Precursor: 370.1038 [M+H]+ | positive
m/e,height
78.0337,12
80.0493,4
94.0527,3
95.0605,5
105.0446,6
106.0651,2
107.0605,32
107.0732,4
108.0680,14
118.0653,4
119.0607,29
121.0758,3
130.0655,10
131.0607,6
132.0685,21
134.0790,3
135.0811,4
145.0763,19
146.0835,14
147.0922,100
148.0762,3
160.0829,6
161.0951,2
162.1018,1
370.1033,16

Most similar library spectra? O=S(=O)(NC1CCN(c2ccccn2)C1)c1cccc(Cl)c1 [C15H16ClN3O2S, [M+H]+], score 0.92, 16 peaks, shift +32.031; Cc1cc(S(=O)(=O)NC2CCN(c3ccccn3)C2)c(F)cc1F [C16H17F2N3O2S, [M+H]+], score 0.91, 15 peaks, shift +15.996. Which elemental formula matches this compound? C16H17F2N3O3S. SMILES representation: c1cccc(S(=O)(=O)NC2CCN(c3ccccn3)C2)c1OC(F)F. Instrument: Bruker timsTOF Pro 2. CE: 40 eV. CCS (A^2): 175.1.
